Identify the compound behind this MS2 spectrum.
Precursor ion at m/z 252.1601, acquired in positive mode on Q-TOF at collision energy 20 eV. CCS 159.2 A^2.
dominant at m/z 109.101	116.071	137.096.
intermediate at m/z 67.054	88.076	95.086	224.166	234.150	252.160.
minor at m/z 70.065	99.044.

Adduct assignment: [M+H]+. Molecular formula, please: C14H21NO3. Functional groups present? lactone, amide. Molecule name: 2-{bicyclo[2.2.1]heptan-2-yl}-N-(3-methyl-2-oxooxolan-3-yl)acetamide. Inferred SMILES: CC1(NC(=O)CC2CC3CCC2C3)CCOC1=O.
